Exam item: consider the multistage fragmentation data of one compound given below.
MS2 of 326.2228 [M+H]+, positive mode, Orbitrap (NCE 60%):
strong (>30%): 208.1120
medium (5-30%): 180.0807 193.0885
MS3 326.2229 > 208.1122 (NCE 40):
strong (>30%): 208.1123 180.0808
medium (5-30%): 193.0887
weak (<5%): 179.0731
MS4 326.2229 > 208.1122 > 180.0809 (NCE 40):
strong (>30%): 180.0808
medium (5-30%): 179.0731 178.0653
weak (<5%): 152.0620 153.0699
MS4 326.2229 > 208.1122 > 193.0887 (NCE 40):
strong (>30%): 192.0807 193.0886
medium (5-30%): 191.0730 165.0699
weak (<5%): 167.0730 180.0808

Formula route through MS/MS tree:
C20H28N3O+ -(C5H14N2O)-> C15H14N+ -(C2H4)-> C13H10N+
C20H28N3O+ -(C5H14N2O)-> C15H14N+ -(CH3)-> C14H11N+
- Determine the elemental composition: C20H27N3O
- SMILES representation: CCn1c2ccccc2c2cc(CNCCNCC(C)O)ccc21
